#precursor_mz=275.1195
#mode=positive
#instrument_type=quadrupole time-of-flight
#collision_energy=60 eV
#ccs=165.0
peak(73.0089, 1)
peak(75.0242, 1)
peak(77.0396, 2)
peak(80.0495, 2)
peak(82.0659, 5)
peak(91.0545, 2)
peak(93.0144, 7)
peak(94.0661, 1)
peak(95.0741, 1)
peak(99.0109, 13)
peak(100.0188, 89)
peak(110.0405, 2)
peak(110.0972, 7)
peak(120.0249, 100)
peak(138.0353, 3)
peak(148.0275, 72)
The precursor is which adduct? [M+H]+. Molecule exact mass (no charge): 274.1118. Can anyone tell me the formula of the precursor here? C15H16FN2O2+. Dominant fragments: 138.0353 C7H5FNO+, 120.0249 C7H3FN+, 110.0972 C7H12N+, 93.0144 C6H2F+, 82.0659 C5H8N+. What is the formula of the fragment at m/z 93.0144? C6H2F+. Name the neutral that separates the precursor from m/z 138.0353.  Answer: C8H11NO. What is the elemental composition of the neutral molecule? C15H15FN2O2. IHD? 9. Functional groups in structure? amide, nitrile, benzene ring, piperidine, aryl fluoride. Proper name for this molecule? 5-[(3aR,7aR)-octahydrofuro[3,2-b]pyridine-4-carbonyl]-2-fluorobenzonitrile. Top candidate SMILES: N#Cc1cc(C(=O)N2CCCC3OCCC32)ccc1F.
